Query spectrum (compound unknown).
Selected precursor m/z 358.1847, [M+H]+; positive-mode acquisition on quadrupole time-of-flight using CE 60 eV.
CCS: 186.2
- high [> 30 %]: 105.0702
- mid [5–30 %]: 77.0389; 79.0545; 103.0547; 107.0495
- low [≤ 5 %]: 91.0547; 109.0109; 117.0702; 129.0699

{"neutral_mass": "357.1763", "precursor_ion": "C21H28NO2S+", "fragments": "105.0702 C8H9+, 79.0545 C6H7+, 77.0389 C6H5+", "diagnostic_ions": "91.0547 = benzyl/tropylium; 77.0389 = phenyl", "formula": "C21H27NO2S", "rdbe": "9", "groups": "secondary amine; benzene ring", "smiles": "CCS(=O)(=O)c1ccc(CNC(Cc2ccccc2C)C2CC2)cc1"}
